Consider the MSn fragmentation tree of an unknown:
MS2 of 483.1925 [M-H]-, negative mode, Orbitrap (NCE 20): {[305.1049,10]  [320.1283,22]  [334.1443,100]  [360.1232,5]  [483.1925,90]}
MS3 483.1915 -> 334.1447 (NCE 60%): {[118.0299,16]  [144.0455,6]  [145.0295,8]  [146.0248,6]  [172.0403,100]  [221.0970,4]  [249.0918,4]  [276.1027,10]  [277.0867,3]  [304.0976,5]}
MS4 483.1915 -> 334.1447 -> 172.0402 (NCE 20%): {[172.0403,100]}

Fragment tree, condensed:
C29H27N2O5- -(C8H7NO2)-> C21H20NO3-
{"formula": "C29H28N2O5", "smiles": "CCOc1ccc2c(c1)c(=O)c(C(=O)c1ccc(CC)cc1)cn2CC(=O)Nc1ccccc1OC"}
